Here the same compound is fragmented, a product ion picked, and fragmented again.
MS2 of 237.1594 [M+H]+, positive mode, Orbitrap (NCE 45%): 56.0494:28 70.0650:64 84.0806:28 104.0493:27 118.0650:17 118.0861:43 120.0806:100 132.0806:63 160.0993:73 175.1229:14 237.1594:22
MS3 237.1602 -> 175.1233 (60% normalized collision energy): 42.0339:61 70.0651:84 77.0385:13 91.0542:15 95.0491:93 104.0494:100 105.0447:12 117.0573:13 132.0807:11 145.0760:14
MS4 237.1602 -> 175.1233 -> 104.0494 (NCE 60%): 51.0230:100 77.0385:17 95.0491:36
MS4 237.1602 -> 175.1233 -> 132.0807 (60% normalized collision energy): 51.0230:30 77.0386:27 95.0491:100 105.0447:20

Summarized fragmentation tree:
C13H21N2O2+ -(C2H6O2)-> C11H15N2+ -(C4H9N)-> C7H6N+
C13H21N2O2+ -(C2H6O2)-> C11H15N2+ -(C2H5N)-> C9H10N+
Q: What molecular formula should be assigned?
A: C13H20N2O2
Q: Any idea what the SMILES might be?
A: OCC(O)CN1CCN(c2ccccc2)CC1
